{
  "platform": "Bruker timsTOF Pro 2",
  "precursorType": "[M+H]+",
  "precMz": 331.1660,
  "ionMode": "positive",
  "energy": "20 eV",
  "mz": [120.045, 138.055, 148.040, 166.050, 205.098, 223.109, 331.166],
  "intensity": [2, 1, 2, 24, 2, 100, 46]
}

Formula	C18H22N2O4
Smiles	Cc1ccccc1OC(C)CNC(=O)c1ncoc1C1CCCO1
